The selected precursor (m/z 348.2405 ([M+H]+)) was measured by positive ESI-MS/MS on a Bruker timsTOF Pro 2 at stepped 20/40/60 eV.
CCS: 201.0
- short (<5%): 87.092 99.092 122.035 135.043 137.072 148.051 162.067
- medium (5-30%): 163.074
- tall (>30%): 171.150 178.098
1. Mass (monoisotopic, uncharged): 347.2321
2. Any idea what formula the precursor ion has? C18H30N5O2+
3. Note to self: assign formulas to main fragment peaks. 178.098 C9H12N3O+, 171.150 C9H19N2O+, 148.051 C7H6N3O+
4. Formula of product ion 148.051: C7H6N3O+
5. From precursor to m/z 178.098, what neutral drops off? C9H18N2O
6. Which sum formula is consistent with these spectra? C18H29N5O2
7. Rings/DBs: 7
8. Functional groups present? tertiary amine; urea; piperazine; pyrimidine
9. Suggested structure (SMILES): CC(C)(C)c1ncc(NC(=O)N2CCN(C3CCOCC3)CC2)cn1
10. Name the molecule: N-(2-tert-butylpyrimidin-5-yl)-4-(oxan-4-yl)piperazine-1-carboxamide
